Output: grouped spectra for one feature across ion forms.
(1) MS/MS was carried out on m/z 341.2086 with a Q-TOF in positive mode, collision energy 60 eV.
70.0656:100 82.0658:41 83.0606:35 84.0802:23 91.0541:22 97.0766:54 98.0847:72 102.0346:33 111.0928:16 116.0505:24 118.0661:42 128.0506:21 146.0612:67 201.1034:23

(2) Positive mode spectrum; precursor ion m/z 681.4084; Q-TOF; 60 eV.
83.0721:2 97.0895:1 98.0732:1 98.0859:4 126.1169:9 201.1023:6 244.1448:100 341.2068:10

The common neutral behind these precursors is 340.2013 from 341.2086 as [M+H]+, 340.2006 from 681.4084 as [2M+H]+.
Candidate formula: C18H24N6O
Which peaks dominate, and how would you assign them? from the [M+H]+ precursor, 146.0612 C9H8NO+, 118.0661 C8H8N+, 98.0847 C5H10N2+, 97.0766 C5H9N2+, 70.0656 C4H8N+
Suggested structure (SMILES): Cc1nnc(CN2CCN(CCOc3ccc(C#N)cc3)CC2)n1C
